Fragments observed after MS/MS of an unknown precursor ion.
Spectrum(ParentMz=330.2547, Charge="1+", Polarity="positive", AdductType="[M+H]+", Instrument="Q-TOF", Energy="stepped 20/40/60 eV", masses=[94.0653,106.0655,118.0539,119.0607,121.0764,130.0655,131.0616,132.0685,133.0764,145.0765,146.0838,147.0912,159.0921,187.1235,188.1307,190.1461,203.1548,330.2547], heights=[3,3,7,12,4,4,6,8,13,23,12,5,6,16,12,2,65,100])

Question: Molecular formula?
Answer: C20H31N3O
Question: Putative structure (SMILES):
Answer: O=C(CNc1ccccc1N1CCCCCC1)NC1CCCCC1
